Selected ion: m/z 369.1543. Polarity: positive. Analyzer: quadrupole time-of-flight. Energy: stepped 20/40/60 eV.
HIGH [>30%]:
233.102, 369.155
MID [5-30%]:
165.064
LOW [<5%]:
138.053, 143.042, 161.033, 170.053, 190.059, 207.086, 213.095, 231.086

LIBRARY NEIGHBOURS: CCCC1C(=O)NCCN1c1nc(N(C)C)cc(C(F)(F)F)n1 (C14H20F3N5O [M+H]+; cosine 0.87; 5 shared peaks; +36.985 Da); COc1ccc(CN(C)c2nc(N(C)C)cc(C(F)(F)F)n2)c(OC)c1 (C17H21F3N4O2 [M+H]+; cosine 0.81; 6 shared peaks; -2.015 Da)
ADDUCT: [M+H]+
CANDIDATE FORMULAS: C17H19F3N4O2 (+2.8 ppm), C17H22F2N4OS (-3.3 ppm), C13H26FN4O3PS (+6.2 ppm); 86 CHNOPSFCl formulas within 10 ppm
FORMULA: C17H19F3N4O2
PRECURSOR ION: C17H20F3N4O2+
FRAGMENTS: 233.102 C9H12F3N4+, 231.086 C9H10F3N4+, 190.059 C7H7F3N3+, 170.053 C7H6F2N3+, 161.033 C6H4F3N2+
SMILES: c1cc(OC)cc2c1CN(c1nc(N(C)C)cc(C(F)(F)F)n1)CCO2
